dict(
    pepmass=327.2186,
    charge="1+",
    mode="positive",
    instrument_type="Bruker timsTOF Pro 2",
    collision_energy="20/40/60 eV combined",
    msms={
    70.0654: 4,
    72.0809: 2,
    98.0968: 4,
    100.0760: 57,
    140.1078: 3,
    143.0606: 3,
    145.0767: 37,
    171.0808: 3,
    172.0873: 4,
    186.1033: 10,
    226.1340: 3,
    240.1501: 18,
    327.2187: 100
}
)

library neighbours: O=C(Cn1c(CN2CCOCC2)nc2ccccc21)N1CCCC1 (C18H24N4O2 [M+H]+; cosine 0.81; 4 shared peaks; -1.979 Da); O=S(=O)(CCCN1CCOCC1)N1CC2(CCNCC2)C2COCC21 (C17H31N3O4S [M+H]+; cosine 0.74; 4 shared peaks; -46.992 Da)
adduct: [M+H]+
neutral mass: 326.2107
formula: C19H26N4O
fragments: 240.1501 C15H18N3+; 186.1033 C11H12N3+; 145.0767 C9H9N2+; 100.0760 C5H10NO+; 98.0968 C6H12N+
neutral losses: C4H9NO (morpholine) to 240.1501
smiles: Cc1cccc2c(N3CCCC(CN4CCOCC4)C3)ncnc12
